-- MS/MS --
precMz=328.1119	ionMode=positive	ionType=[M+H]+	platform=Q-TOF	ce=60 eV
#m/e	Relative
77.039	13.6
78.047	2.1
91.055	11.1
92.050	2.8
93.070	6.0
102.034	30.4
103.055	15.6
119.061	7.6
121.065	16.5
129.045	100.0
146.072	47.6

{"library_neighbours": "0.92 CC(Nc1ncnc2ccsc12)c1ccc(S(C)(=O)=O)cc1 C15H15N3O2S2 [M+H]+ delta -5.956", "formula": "C17H17N3O2S", "smiles": "CC(Nc1ncnc2ccccc12)c1ccc(S(C)(=O)=O)cc1"}
